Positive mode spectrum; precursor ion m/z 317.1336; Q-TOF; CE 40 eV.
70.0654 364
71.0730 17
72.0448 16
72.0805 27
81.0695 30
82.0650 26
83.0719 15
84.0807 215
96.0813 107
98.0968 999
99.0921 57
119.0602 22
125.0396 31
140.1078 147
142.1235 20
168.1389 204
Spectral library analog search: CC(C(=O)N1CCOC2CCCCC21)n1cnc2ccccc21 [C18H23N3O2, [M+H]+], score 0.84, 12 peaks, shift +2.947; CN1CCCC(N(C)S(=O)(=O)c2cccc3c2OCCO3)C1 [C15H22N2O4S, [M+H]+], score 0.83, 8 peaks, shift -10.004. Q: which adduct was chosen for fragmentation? [M+H]+. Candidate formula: C14H21FN2O3S. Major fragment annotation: 125.0396 C7H6FO+; 99.0921 C5H11N2+; 98.0968 C6H12N+; 96.0813 C6H10N+; 84.0807 C5H10N+; 81.0695 C6H9+; 70.0654 C4H8N+. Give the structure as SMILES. c1cc(S(=O)(=O)N(C)C2CCCN(C)C2)cc(OC)c1F.
